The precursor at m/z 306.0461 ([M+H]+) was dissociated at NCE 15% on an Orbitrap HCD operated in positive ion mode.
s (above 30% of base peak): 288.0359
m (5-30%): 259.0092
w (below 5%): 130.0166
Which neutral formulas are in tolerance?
C14H12ClN3OS (-0.4 ppm), C6H14Cl2FN7S (-1.4 ppm), C11H10ClF2N3O3 (+3.1 ppm), C7H9ClFN9S (+4.6 ppm); 28 CHNOPSFCl formulas within 5 ppm
What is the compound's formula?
C14H12ClN3OS
Structure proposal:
OC(CNc1ncc(Cl)cn1)c1csc2ccccc12
